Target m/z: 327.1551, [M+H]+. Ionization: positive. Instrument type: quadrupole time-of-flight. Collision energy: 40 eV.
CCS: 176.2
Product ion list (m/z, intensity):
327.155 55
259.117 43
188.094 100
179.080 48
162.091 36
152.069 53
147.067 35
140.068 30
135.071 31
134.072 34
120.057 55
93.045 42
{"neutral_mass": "326.1467", "precursor_ion": "C14H18F3N6+", "fragments": "188.094 C9H10N5+; 152.069 C6H9F3N+; 120.057 C6H6N3+", "formula": "C14H17F3N6", "rdbe": "8", "groups": "tertiary amine, aniline nitrogen, piperazine, pyrazole, trifluoromethyl", "smiles": "CC(N1CCN(c2cncc(-n3cccn3)n2)CC1)C(F)(F)F"}
